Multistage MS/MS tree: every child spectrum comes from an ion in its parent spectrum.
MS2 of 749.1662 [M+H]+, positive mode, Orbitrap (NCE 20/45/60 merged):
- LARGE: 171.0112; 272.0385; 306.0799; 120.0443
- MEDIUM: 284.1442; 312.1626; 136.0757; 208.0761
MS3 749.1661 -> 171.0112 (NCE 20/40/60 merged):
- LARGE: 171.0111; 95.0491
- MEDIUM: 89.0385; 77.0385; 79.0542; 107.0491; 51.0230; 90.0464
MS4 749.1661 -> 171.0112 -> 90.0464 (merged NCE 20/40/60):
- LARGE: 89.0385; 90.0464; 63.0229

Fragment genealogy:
C37H37N2O9S3+ -(C30H30N2O6S2)-> C7H7O3S+ -(HO3S)-> C7H6+
{"formula": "C37H36N2O9S3", "class": "Benzenoids > Benzene and substituted derivatives > Phenylmethylamines", "smiles": "CCN(Cc1cccc(S(=O)(=O)[O-])c1)c1ccc(C(=C2C=CC(=[N+](CC)Cc3cccc(S(=O)(=O)O)c3)C=C2)c2ccccc2S(=O)(=O)O)cc1", "name": "Brillant blue"}
